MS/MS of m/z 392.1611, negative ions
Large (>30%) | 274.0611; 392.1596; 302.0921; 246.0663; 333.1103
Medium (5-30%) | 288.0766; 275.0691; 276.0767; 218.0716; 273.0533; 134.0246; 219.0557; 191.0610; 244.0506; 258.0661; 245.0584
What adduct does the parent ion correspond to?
[M-H]-
Calc. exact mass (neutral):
393.1689
Q: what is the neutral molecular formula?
C22H23N3O4
Assign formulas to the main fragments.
302.0921 C18H12N3O2-, 274.0611 C16H8N3O2-, 246.0663 C15H8N3O-
What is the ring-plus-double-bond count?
13
What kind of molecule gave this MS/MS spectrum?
Benzodiazines
Structure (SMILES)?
C#Cc1cccc(Nc2ncnc3cc(OCCOC)c(OCCOC)cc23)c1
Name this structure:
Erlotinib
Instrument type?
Orbitrap ID-X, MSn scans merged into one pseudo-MS2
Energy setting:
stepped or merged NCE 20/30/40/60
